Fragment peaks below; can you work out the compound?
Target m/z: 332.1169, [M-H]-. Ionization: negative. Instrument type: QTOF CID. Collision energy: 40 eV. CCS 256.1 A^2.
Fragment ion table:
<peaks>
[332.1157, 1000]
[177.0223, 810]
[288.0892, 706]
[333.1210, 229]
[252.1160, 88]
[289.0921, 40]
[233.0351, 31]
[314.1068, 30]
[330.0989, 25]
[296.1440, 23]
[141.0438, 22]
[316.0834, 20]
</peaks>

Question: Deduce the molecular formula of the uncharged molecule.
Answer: C17H20ClN3O2
Question: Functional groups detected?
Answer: amide, alcohol, benzene ring, piperidine, pyrazole, aryl chloride
Question: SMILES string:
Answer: CC(O)C1CCN(C(=O)c2cc(-c3ccccc3Cl)[nH]n2)CC1
